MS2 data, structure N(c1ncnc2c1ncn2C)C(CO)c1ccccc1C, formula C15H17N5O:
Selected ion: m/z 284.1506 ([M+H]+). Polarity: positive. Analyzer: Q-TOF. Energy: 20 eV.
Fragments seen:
+++ 30-100%: [150.0779]
++ 5-30%: [117.0704; 135.0810; 284.1511]
+ 0-5%: [93.0706; 266.1407]
